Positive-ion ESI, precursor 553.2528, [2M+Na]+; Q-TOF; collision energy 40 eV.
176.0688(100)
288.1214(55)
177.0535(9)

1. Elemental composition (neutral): C14H19NO4
2. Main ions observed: 288.1214 C14H19NNaO4+; 176.0688 C8H11NNaO2+
3. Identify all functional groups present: carboxylic acid; amide; furan
4. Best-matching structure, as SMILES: CCc1cc(C)c(C(=O)NC(C)(C(=O)O)C2CC2)o1
